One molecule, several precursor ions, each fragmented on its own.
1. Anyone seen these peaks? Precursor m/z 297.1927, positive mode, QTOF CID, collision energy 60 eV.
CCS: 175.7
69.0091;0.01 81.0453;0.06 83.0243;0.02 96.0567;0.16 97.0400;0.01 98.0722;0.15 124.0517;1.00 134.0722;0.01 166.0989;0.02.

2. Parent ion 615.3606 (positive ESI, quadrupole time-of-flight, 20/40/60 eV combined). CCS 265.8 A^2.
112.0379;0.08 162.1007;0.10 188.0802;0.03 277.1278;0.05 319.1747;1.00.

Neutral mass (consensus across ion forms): 296.1854 from 297.1927 as [M+H]+, 296.1857 from 615.3606 as [2M+Na]+
Deduce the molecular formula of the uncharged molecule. C14H24N4O3
Key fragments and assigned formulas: from the [M+H]+ precursor, 124.0517 C5H6N3O+; 98.0722 C4H8N3+; 96.0567 C4H6N3+; 81.0453 C4H5N2+
2D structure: Cc1cc(NC(=O)NCCC(=O)OC(C)C)nn1C(C)C
